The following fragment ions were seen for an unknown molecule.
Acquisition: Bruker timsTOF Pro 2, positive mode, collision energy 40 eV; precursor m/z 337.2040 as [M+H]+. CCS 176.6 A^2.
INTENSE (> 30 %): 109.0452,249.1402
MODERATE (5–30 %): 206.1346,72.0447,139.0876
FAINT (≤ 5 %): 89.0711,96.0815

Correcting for [M+H]+, the parent compound comes out at 337.2040 - 1.0073 = 336.1967 Da.
Of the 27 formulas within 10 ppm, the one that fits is C17H25FN4O2 (+1.7 ppm, RDBE 7).
Taking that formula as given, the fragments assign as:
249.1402 C14H18FN2O+, loss of C3H8N2O
206.1346 C13H17FN+, loss of C4H9N3O2
109.0452 C7H6F+, loss of C10H20N4O2; fluorobenzyl
72.0447 C3H6NO+, loss of C14H20FN3O
Which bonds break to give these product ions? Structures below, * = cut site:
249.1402 *C(=O)NCC1CCN(Cc2ccccc2F)CC1
206.1346 *CC1CCN(Cc2ccccc2F)CC1
109.0452 *Cc1ccccc1F
72.0447 *CCC(N)=O
This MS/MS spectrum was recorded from NC(=O)CCNC(=O)NCC1CCN(Cc2ccccc2F)CC1, which has the formula C17H25FN4O2.
